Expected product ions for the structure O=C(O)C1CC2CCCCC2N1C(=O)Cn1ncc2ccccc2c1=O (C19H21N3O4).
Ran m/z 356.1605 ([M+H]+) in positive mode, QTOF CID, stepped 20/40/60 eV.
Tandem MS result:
[
- 77.0380 (3)
- 104.0495 (6)
- 129.0445 (2)
- 130.0290 (3)
- 132.0444 (20)
- 159.0562 (100)
- 170.1185 (8)
- 187.0512 (60)
]
